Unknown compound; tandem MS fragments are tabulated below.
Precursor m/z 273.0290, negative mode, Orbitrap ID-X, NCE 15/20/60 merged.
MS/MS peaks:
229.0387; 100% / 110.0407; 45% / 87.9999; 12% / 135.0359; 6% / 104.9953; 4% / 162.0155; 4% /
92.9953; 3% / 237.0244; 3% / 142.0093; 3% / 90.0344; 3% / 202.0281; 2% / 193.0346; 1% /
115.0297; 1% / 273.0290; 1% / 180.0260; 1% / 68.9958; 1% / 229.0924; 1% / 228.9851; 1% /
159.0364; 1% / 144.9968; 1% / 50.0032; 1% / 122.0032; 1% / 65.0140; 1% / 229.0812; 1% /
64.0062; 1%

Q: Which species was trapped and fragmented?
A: [M-H]-
Q: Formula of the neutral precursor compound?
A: C11H6F4N2O2
Q: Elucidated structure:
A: O=C(O)c1cnn(-c2ccc(F)cc2)c1C(F)(F)F
